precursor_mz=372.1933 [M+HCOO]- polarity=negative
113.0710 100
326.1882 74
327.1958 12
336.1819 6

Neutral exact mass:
327.1947
From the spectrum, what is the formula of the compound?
C19H25N3O2
Formula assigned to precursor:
C20H26N3O4-
Can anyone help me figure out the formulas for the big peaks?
327.1958 C19H25N3O2-, 326.1882 C19H24N3O2-, 113.0710 C5H9N2O-
Substructure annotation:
lactam; urea; benzene ring
Translate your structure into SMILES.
C1Cc2ccccc2C2(C1)CC2CNC(=O)N1CCNC(=O)CC1
Instrument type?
Bruker timsTOF Pro 2
Energy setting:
stepped 20/40/60 eV
CCS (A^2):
192.5
